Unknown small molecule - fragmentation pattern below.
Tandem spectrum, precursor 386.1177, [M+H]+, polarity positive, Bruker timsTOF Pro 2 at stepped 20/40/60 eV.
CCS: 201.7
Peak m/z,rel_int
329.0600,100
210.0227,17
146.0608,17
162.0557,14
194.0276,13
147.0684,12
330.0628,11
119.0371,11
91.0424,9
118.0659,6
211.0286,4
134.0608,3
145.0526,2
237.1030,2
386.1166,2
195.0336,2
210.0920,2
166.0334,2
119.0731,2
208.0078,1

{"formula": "C19H19N3O4S", "groups": "amide; lactam; aniline nitrogen; sulfonamide; benzene ring", "smiles": "O=C1CCc2cc(S(=O)(=O)Nc3cccc(C(=O)NC4CC4)c3)ccc2N1"}
